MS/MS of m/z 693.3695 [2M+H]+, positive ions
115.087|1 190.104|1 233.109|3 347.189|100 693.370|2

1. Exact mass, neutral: 346.1805
2. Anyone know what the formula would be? C18H23FN4O2
3. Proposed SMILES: CC(Cc1cn(C)c2ccc(F)cc12)NC(=O)NC1CC(=O)N(C)C1
4. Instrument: Bruker timsTOF Pro 2
5. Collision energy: 20 eV
6. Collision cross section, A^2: 246.8
